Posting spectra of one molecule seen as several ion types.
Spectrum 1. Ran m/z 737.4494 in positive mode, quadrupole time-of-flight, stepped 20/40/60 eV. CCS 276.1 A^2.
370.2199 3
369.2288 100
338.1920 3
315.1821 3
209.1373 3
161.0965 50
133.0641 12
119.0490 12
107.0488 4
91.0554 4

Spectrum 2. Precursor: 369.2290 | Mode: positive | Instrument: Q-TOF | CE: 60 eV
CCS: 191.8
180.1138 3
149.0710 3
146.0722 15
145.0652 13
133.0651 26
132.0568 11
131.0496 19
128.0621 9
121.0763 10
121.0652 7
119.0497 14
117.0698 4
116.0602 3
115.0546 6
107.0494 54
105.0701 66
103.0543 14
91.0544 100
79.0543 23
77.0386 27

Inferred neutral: 368.2211 from 737.4494 as [2M+H]+, 368.2217 from 369.2290 as [M+H]+
FORMULA: C21H28N4O2
FRAGMENTS: from the [M+H]+ precursor, 133.0651 C9H9O+; 107.0494 C7H7O+; 105.0701 C8H9+; 91.0544 C7H7+; 77.0386 C6H5+
SMILES: n1cc(C2C(CNCc3ccccc3OCC3CC3)CC(=O)N2C)cn1C
